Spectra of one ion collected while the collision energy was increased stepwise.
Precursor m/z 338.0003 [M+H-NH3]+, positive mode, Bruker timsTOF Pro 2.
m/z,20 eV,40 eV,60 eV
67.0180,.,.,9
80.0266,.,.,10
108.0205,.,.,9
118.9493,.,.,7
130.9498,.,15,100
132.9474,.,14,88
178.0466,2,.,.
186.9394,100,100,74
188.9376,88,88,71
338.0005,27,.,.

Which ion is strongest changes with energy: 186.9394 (C6H4BrO2+) at the low end, 130.9498 (C4H4Br+) at the high end.
Deduce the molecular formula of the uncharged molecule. C12H14BrF3N2O2. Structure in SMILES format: NC1CCC(C(F)(F)F)N(C(=O)c2oc(Br)cc2C)C1.
